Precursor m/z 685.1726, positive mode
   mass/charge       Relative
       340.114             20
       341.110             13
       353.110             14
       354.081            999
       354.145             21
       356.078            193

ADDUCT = [2M+Na]+
FORMULA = C14H21NO4S2
INSTRUMENT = Bruker timsTOF Pro 2
COLLISION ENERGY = 20 eV
CCS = 247.7
